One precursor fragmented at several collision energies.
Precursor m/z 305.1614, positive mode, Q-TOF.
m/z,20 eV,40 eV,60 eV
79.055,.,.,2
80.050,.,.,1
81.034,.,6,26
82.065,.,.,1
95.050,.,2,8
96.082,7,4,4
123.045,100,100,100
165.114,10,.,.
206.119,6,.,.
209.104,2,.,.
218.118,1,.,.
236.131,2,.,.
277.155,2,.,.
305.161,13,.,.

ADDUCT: [M+H]+
FRAGMENTS: 123.045 C7H7O2+, 81.034 C5H5O+
FORMULA: C15H20N4O3
SMILES: Cc1cc(C(=O)N2CCCC(O)(Cn3ccnn3)C2)c(C)o1
